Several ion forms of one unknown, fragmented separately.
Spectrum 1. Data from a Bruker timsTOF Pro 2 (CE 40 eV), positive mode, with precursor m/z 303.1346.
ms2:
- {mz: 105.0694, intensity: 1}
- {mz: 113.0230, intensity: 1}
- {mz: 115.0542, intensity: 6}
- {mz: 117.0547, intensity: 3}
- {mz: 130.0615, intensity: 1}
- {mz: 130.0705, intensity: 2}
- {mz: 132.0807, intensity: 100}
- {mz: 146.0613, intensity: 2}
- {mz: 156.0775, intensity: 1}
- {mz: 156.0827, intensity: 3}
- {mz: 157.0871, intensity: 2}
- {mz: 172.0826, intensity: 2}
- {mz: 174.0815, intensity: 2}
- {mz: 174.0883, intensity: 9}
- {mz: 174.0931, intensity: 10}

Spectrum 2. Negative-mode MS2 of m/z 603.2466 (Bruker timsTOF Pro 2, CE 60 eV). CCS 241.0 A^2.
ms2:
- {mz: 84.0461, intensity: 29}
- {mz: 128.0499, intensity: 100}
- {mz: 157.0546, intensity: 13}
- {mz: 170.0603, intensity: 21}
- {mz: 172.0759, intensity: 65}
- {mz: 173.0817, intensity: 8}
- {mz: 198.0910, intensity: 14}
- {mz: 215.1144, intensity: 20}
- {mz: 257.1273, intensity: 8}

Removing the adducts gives 302.1273 from 303.1346 as [M+H]+, 302.1269 from 603.2466 as [2M-H]-.
Elemental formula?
C16H18N2O4
Major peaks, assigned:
from the [2M-H]- precursor, 198.0910 C13H12NO-, 172.0759 C11H10NO-, 170.0603 C11H8NO-, 128.0499 C9H6N-, 84.0461 C4H6NO-
Structure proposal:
CC(=O)N1CCC(NC(=O)C2(C(=O)O)CC2)c2ccccc21
